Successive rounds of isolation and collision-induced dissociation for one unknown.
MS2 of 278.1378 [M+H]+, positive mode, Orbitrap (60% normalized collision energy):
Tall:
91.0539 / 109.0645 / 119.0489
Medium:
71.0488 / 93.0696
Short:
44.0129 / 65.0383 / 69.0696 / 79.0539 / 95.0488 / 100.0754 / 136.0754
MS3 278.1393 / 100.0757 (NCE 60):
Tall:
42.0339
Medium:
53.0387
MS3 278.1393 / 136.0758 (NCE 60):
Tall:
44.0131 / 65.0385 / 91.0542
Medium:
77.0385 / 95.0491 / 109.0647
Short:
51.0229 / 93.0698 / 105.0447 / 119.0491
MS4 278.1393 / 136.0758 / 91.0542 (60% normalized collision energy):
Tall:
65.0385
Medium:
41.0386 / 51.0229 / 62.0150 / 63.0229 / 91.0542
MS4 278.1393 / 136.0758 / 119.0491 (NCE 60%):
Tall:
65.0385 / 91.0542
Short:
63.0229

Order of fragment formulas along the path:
C15H20NO4+, minus C10H10O3 gives C5H10NO+
C15H20NO4+, minus C7H10O3 gives C8H10NO+, minus CH3NO gives C7H7+
C15H20NO4+, minus C7H10O3 gives C8H10NO+, minus H3N gives C8H7O+
Q: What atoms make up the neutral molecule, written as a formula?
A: C15H19NO4
Q: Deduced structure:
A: Cc1ccc(C(=O)NC2(CC(=O)O)CCOCC2)cc1
